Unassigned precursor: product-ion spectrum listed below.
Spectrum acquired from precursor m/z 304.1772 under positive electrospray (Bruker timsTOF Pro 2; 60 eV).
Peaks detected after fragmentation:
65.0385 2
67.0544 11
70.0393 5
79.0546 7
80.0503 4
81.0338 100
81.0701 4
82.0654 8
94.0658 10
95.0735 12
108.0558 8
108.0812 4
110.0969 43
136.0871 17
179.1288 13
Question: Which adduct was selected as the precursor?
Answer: [M+H]+
Question: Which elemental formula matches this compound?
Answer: C15H21N5O2
Question: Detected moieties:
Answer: amide, tertiary amine, piperidine, furan
Question: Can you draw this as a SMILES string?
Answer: O=C(CN1CCCC(Cn2cncn2)C1)NCc1ccco1
